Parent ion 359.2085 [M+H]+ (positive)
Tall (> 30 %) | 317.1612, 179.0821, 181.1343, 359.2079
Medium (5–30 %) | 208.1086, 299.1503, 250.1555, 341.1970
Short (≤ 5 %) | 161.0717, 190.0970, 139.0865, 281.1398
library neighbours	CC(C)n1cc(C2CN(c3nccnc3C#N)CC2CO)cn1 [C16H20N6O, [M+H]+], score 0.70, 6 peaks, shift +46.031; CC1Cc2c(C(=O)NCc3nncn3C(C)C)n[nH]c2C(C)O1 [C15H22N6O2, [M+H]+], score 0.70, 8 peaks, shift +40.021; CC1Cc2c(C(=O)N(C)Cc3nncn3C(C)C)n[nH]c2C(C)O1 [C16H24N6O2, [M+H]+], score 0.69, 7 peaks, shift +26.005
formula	C19H26N4O3
fragments	341.1970 C19H25N4O2+; 317.1612 C16H21N4O3+; 299.1503 C16H19N4O2+; 250.1555 C13H20N3O2+; 208.1086 C10H14N3O2+; 181.1343 C10H17N2O+; 179.0821 C9H11N2O2+; 161.0717 C9H9N2O+
neutral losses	H2O (water) to 341.1970, C3H6 (propene) to 317.1612
smiles	CC1Cc2c(C(=O)N(Cc3cc(C4CC4)on3)C(C)C)n[nH]c2C(C)O1
instrument	Bruker timsTOF Pro 2
collision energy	20 eV
ccs	192.1
